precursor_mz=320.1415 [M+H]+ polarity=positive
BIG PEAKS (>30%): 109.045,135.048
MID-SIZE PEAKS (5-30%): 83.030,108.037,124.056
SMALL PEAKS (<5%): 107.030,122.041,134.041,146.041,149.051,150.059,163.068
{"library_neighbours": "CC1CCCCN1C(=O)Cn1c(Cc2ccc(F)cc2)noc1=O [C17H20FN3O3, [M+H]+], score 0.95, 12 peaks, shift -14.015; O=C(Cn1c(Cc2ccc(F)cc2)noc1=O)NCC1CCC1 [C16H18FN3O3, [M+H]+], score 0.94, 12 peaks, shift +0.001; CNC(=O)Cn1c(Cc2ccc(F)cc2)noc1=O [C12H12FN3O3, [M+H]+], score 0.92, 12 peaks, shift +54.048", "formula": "C16H18FN3O3", "fragments": "109.045 C7H6F+, 108.037 C7H5F+, 107.030 C7H4F+", "diagnostic_ions": "109.045 = fluorobenzyl", "rdbe": "9", "smiles": "O=C(Cn1c(Cc2ccc(F)cc2)noc1=O)NC1CCCC1", "instrument": "Bruker timsTOF Pro 2", "collision_energy": "60 eV", "ccs": "166.8"}
